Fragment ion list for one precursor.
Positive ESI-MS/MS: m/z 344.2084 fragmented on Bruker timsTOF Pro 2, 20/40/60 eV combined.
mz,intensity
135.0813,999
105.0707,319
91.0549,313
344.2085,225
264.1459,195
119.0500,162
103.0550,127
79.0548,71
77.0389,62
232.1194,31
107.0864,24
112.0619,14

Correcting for [M+H]+, the parent compound comes out at 344.2084 - 1.0073 = 343.2011 Da.
Got 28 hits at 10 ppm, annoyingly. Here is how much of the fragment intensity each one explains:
C18H25N5O2 +0.9 ppm, 90%
C15H26FN5O3 -2.5 ppm, 90%
C16H30N3O3P -3.9 ppm, 90%
Rather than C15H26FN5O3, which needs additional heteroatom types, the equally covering C18H25N5O2 is selected (+0.9 ppm, RDBE 9).
Subformula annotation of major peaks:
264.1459 C12H18N5O2+, loss of C6H8
135.0813 C9H11O+, loss of C9H15N5O
119.0500 C8H7O+, loss of C10H19N5O
105.0707 C8H9+, loss of C10H17N5O2
91.0549 C7H7+, loss of C11H19N5O2; benzyl/tropylium
Formula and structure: C18H25N5O2; COCc1ccc(Cn2nnnc2N2CCOC3(CCCC3)C2)cc1
